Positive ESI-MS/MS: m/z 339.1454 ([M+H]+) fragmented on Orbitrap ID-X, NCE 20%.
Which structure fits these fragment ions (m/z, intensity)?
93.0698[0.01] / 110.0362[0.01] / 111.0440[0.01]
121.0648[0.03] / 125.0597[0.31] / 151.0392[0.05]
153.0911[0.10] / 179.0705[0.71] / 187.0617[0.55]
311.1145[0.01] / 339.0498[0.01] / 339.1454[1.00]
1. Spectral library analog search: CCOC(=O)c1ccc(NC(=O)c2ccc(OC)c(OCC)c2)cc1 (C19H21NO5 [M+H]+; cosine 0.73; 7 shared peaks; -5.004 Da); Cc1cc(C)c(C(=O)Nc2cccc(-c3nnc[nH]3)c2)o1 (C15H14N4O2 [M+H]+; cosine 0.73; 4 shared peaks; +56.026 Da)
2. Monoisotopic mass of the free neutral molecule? 338.1379
3. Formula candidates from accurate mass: C10H20ClFN8O2 (-0.2 ppm), C18H18N4O3 (+0.7 ppm), C11H18N10OS (-1.3 ppm), C11H24ClN6O2P (-1.7 ppm), C16H23N2O4P (-4.2 ppm); 27 CHNOPSFCl formulas within 5 ppm
4. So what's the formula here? C18H18N4O3
5. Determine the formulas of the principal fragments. 187.0617 C9H7N4O+; 179.0705 C10H11O3+; 125.0597 C7H9O2+
6. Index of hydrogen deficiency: 12
7. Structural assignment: CCOc1ccc(C(=O)Nc2cccc(-c3ncn[nH]3)c2)cc1OC
